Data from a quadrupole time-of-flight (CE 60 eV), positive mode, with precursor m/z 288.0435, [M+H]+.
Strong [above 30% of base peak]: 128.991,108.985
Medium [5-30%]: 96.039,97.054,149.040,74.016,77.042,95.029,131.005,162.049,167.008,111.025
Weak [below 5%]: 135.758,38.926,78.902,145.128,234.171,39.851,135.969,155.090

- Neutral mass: 287.0361
- Parent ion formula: C12H12ClFNO4+
- Assigned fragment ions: 131.005 C6H5ClF+; 128.991 C6H3ClF+; 111.025 C6H4FO+; 97.054 C5H7NO+; 95.029 C6H4F+
- Give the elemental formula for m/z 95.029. C6H4F+
- Neutral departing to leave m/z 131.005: C6H7NO4
- State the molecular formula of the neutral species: C12H11ClFNO4
- Unsaturation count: 7
- Functional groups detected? carboxylic acid; amide; benzene ring; aryl fluoride; aryl chloride
- Output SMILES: O=C(COc1ccc(F)cc1Cl)NC1(C(=O)O)CC1
